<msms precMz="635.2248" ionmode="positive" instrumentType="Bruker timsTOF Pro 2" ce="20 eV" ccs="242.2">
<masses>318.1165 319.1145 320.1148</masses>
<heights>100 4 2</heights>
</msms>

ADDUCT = [2M+H]+
NEUTRAL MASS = 317.1086
FORMULA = C17H19NO3S
FRAGMENTS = 318.1165 C17H20NO3S+
